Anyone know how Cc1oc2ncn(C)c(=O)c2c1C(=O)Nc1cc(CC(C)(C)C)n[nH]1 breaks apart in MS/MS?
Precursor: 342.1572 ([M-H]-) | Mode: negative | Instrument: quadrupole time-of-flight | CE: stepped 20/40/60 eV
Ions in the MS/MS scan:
strong (>30%): 258.1257 300.1247
medium (5-30%): 162.1034 178.0991 187.0389 274.1201 342.1580
weak (<5%): 121.0270 185.0470 201.0547 230.1296 246.1252 257.1056
Collision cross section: 193.5
